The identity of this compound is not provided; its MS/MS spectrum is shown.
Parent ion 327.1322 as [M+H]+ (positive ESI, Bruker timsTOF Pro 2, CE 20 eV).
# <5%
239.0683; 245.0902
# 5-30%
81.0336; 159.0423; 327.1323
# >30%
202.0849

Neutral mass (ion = [M+H]+): 327.1322 - 1.0073 = 326.1249 Da.
Of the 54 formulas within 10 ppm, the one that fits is C16H17F3N2O2 (+2.2 ppm, RDBE 8).
Fragment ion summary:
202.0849 C10H11F3N+, loss of C6H7NO2
159.0423 C8H6F3+, loss of C8H12N2O2
81.0336 C5H5O+, loss of C11H13F3N2O
Annotation: CN(CC(=O)NCc1ccco1)Cc1ccc(C(F)(F)F)cc1, C16H17F3N2O2
